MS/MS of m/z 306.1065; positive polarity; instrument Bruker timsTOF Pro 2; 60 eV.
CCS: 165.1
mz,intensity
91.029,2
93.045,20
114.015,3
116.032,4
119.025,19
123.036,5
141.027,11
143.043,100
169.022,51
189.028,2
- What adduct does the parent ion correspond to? [M+H]+
- Formula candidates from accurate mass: C12H14F3N3O3 (+1.6 ppm), C10H19F3NO4P (-3.8 ppm), C10H11F4N7 (-6.5 ppm); 43 CHNOPSFCl formulas within 10 ppm
- Which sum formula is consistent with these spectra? C12H14F3N3O3
- Connectivity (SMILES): C1COCC1(CO)NC(=O)Nc1ccc(C(F)(F)F)nc1
